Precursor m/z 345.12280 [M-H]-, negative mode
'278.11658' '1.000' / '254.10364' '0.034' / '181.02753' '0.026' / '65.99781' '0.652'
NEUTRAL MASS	346.1309
FORMULA	C16H19ClN6O
FRAGMENTS	278.11658 C13H17ClN5-; 254.10364 C13H12N5O-
SMILES	CC1CCN(C(=O)CC#N)CC1N(C)c1nc(Cl)nc2[nH]ccc12
INSTRUMENT	Orbitrap ID-X
COLLISION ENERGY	30% (normalized)
